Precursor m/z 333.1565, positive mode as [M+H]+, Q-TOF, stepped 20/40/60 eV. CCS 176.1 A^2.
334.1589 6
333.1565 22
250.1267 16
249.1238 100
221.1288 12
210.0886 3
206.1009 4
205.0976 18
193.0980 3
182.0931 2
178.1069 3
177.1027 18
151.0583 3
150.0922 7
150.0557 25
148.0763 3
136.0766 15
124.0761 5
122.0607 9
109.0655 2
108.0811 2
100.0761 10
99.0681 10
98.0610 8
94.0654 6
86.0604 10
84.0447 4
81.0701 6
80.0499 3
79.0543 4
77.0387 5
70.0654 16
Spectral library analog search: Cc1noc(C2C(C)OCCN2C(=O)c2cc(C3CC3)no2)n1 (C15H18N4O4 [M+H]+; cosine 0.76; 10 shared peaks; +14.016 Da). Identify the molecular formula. C16H20N4O4. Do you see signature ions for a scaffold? 100.0761 = methylene-morpholinium. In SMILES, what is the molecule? Cc1noc(C2C(C)OCCN2C(=O)c2noc3c2CCCC3)n1. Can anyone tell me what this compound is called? 3-[(2R,3S)-2-methyl-3-(3-methyl-1,2,4-oxadiazol-5-yl)morpholine-4-carbonyl]-4,5,6,7-tetrahydro-1,2-benzoxazole.
